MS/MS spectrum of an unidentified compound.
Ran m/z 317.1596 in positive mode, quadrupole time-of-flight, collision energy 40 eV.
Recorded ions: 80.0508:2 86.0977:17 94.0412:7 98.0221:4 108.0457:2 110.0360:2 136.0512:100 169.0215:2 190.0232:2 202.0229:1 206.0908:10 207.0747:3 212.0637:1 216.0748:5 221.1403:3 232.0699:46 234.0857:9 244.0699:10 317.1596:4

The [M+H]+ assignment implies a neutral mass of 317.1596 - 1.0073 = 316.1523 Da.
Elemental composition C14H19F3N4O (+3.9 ppm, RDBE 6), picked from 39 formulas within 10 ppm.
Peak-by-peak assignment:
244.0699 C10H9F3N3O+, loss of C4H11N
232.0699 C9H9F3N3O+, loss of C5H11N
206.0908 C8H11F3N3+, loss of C6H9NO
136.0512 C6H6N3O+, loss of C8H14F3N
86.0977 C5H12N+, loss of C9H8F3N3O
Putative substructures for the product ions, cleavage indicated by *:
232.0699 *C(=O)c1cnn2c1NC(C)CC2C(F)(F)F
206.0908 *c1cnn2c1NC(C)CC2C(F)(F)F
86.0977 *N(CC)C1CC1
The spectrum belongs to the C14H19F3N4O compound CCN(C(=O)c1cnn2c1NC(C)CC2C(F)(F)F)C1CC1.
